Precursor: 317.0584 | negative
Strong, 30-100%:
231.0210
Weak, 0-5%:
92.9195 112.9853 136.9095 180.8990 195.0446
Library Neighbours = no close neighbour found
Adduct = [M-H]-
Neutral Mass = 318.0659
Formula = C17H15ClO4
Class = Benzene and substituted derivatives / Benzophenones
Name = Fenofibric acid
Smiles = CC(C)(Oc1ccc(C(=O)c2ccc(Cl)cc2)cc1)C(=O)O
Instrument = Orbitrap ID-X
Collision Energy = merged NCE 15/20/60
